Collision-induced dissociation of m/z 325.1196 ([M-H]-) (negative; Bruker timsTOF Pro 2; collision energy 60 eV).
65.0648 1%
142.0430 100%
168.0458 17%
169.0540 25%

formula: C18H18N2O4
fragments: 169.0540 C11H7NO-; 168.0458 C11H6NO-
smiles: COc1ccc(-c2cncc(C(=O)N3CCC(C(=O)O)C3)c2)cc1
name: 1-[5-(4-methoxyphenyl)pyridine-3-carbonyl]pyrrolidine-3-carboxylic acid
